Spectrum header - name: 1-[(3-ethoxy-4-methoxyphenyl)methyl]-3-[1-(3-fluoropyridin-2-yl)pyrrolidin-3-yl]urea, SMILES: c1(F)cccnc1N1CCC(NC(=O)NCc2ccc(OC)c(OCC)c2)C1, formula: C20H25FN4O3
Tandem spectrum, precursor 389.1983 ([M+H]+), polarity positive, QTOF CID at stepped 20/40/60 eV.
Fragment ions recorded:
- low abundance: 96.0253 [C5H3FN+]
- less abundant: 94.0421, 122.0368, 182.1091 [C9H13FN3+], 208.0885 [C10H11FN3O+], 389.1991 [C20H26FN4O3+]
- abundant: 137.0600 [C8H9O2+], 165.0906 [C10H13O2+]
Ion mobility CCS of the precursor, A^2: 186.0
